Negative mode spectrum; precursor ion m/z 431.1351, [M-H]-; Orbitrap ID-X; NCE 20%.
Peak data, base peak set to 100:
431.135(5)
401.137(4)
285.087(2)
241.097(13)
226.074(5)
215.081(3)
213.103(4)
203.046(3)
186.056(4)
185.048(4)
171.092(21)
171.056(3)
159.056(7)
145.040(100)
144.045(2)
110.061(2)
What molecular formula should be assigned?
C23H20N4O5
Can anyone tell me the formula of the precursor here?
C23H19N4O5-
Write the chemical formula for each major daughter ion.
401.137 C23H19N3O4-, 241.097 C14H13N2O2-, 171.092 C11H11N2-, 159.056 C9H7N2O-, 145.040 C8H5N2O-
Compound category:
Carboxylic acids and derivatives / Amino acids, peptides, and analogues
To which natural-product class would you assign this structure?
Alkaloids; Anthranilic acid alkaloids
What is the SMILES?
CC1(C)C(=O)N2c3ccccc3C3(CC(n4cnc5ccccc5c4=O)C(=O)O3)C2N1O
Exam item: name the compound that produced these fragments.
Tryptoquivaline G
Genus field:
Aspergillus
